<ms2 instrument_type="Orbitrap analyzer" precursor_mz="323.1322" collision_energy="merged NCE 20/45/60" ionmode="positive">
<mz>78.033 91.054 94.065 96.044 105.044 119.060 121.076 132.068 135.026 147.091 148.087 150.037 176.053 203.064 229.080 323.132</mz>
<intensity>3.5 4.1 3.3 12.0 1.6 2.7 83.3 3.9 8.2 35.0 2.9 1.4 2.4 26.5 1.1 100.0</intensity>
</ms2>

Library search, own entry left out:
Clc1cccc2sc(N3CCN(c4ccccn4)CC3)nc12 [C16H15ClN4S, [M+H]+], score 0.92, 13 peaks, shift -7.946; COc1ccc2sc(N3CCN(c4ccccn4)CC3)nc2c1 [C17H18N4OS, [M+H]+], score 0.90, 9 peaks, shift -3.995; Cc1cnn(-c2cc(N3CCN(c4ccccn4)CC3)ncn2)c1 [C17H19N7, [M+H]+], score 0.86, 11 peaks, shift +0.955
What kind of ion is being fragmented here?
[M+H]+
Neutral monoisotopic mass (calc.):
322.1252
Molecular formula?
C18H18N4S
Notes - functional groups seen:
benzene ring; pyridine; piperazine; thiazole
2D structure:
c1ccc(-c2csc(N3CCN(c4ccccn4)CC3)n2)cc1
